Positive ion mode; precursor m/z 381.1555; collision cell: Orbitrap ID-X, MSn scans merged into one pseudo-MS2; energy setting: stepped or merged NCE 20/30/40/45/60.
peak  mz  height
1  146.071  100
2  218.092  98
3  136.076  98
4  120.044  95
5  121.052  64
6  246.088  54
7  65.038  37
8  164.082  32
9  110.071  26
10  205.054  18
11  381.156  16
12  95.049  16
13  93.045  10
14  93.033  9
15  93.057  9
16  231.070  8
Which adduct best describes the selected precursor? [M+H]+. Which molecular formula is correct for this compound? C20H20N4O4. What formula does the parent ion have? C20H21N4O4+. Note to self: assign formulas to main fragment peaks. 246.088 C12H12N3O3+; 218.092 C11H12N3O2+; 164.082 C8H10N3O+; 146.071 C8H8N3+; 136.076 C8H10NO+; 121.052 C7H7NO+; 120.044 C7H6NO+; 65.038 C5H5+. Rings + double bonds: 13. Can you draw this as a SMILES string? COc1ccccc1N1CC(C(=O)N2CCC(=O)Nc3ccncc32)CC1=O.
